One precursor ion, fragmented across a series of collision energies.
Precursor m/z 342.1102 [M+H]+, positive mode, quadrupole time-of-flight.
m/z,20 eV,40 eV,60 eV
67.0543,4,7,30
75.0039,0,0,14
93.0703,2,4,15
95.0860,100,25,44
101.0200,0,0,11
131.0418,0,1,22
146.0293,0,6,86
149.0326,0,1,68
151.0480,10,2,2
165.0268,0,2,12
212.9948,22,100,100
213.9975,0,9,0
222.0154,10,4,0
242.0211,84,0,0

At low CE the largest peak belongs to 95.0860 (C7H11+); by high CE, 212.9948 (C5H4F3N2O2S+) is largest.
FRAGMENTS: 242.0211 C6H7F3N3O2S+, 212.9948 C5H4F3N2O2S+, 151.0480 C5H6F3N2+, 149.0326 C5H4F3N2+, 131.0418 C5H5F2N2+, 95.0860 C7H11+, 93.0703 C7H9+, 67.0543 C5H7+
FORMULA: C12H18F3N3O3S
NAME: N-[(5,5-dimethyloxolan-2-yl)methyl]-1-methyl-3-(trifluoromethyl)-1H-pyrazole-4-sulfonamide
SMILES: Cn1cc(S(=O)(=O)NCC2CCC(C)(C)O2)c(C(F)(F)F)n1
